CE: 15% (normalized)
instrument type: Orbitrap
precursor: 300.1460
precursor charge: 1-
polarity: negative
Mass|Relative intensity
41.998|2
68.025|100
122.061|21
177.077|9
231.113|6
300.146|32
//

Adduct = [M-H]-
Formula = C15H19N5O2
Fragments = 177.077 C8H9N4O-, 122.061 C7H8NO-, 68.025 C2H2N3-
Smiles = C1(Cn2cncn2)CCCN1C(=O)Nc1cccc(OC)c1
